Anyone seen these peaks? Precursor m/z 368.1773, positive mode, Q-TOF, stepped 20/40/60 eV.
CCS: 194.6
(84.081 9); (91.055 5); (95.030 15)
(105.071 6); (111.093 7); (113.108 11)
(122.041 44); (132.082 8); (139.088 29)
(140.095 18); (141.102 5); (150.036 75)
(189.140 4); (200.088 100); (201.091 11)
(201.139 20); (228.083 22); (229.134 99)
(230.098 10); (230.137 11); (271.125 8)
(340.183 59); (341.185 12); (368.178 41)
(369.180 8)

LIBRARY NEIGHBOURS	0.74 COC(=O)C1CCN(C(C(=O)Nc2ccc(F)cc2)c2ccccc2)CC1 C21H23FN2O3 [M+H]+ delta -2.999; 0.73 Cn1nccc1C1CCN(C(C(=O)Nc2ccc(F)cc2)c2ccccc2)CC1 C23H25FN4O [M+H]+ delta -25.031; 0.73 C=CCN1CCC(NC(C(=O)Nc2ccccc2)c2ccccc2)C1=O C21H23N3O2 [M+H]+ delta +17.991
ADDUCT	[M+H]+
FORMULA	C21H22FN3O2
GROUPS	amide; lactam; tertiary amine; benzene ring; piperazine; aryl fluoride
SMILES	O=C(Nc1ccc(F)cc1)C(c1ccccc1)N1CCN(C2CC2)C(=O)C1
